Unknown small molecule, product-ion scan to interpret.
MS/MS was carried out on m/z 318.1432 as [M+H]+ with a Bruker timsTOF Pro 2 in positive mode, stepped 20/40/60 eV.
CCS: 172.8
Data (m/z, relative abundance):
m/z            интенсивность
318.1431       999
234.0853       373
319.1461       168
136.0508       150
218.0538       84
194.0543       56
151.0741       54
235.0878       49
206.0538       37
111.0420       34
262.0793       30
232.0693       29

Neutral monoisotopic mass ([M+H]+): 318.1432 - 1.0073 = 317.1359 Da
formula_candidates=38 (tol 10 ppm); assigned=C14H18F3N3O2; error=+2.6 ppm; rdbe=6
My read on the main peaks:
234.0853 C9H11F3N3O+, loss of C5H8O
218.0538 C8H7F3N3O+, loss of C6H12O
206.0538 C7H7F3N3O+, loss of C7H12O
194.0543 C6H7F3N3O+, loss of C8H12O
136.0508 C6H6N3O+, loss of C8H13F3O
Match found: C14H18F3N3O2 / CC1CN(c2ccc(OCC(F)(F)F)nn2)CC(C2CC2)O1
